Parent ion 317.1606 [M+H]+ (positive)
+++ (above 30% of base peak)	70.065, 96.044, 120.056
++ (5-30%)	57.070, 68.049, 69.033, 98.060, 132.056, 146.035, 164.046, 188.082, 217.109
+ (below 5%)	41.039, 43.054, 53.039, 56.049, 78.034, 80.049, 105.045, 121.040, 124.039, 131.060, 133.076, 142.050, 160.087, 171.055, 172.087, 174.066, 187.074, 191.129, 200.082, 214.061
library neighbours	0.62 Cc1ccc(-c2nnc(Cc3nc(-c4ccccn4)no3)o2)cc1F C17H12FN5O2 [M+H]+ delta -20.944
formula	C16H20N4O3
precursor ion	C16H21N4O3+
fragments	120.056 C6H6N3+, 96.044 C5H6NO+, 70.065 C4H8N+
rdbe	9
smiles	CC(C)(C)OC(=O)N1CCC(c2nc(-c3ccccn3)no2)C1
instrument	Orbitrap ID-X
collision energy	60% (normalized)
